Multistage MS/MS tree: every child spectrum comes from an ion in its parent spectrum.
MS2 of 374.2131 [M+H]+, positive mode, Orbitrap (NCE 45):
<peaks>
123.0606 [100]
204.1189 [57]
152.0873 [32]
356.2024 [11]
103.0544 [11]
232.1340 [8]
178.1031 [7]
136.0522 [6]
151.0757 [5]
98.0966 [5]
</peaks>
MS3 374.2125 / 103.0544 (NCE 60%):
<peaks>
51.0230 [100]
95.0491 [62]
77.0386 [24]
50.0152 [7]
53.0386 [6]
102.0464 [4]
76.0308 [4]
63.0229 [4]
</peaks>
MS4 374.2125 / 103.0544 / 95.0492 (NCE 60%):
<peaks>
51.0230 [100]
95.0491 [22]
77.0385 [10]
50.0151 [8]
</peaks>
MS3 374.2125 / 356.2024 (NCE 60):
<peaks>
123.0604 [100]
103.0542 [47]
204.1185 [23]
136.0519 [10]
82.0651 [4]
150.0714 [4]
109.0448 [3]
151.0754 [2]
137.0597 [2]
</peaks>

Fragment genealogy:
C22H29FNO3+, minus C14H22FNO3 gives C8H7+
C22H29FNO3+, minus H2O gives C22H27FNO2+
Candidate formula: C22H28FNO3
Putative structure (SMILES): COc1cccc(C(O)C2CCN(CCc3ccc(F)cc3)CC2)c1OC
Putative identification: Volinanserin
